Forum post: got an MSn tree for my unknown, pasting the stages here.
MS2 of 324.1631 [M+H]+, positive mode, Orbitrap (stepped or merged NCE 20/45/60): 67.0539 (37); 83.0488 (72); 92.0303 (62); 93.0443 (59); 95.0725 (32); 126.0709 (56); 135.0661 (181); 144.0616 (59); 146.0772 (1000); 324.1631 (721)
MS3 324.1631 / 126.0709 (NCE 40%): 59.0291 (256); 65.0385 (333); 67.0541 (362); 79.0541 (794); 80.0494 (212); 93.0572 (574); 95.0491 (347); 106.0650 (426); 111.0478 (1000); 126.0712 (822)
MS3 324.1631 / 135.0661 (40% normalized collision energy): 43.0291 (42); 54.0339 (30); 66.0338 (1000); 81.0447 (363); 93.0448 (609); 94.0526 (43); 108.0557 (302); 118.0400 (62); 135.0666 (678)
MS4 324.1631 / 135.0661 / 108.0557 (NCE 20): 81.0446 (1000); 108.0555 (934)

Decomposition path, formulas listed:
C15H20F2N5O+, minus C8H11FN4O gives C7H9FN+
C15H20F2N5O+, minus C9H13F2NO gives C6H7N4+, minus CHN gives C5H6N3+
1. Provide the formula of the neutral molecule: C15H19F2N5O
2. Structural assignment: Cc1cncnc1-c1noc(CC2CCN(CC(F)F)CC2)n1
